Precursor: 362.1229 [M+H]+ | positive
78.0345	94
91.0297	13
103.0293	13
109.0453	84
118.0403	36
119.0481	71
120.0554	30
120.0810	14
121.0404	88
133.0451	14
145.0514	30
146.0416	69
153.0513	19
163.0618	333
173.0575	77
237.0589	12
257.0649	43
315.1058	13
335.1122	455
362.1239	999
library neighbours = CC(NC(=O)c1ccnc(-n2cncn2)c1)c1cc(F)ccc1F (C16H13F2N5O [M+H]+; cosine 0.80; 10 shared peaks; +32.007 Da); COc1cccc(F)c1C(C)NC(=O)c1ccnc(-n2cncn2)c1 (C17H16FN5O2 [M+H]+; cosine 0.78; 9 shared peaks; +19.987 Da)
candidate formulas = C17H14F3N5O (+1.6 ppm), C10H21ClFN5O6 (-2.3 ppm), C11H19N7O5S (-3.4 ppm), C13H29Cl2N3S2 (-6.6 ppm); 88 CHNOPSFCl formulas within 10 ppm
formula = C17H14F3N5O
precursor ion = C17H15F3N5O+
fragments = 173.0575 C9H8F3+; 121.0404 C6H5N2O+
smiles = CC(NC(=O)c1ccc(-n2cncn2)nc1)(c1ccccc1)C(F)(F)F
name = 6-(1H-1,2,4-triazol-1-yl)-N-(1,1,1-trifluoro-2-phenylpropan-2-yl)pyridine-3-carboxamide
instrument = Bruker timsTOF Pro 2
collision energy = 20/40/60 eV combined
ccs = 192.9
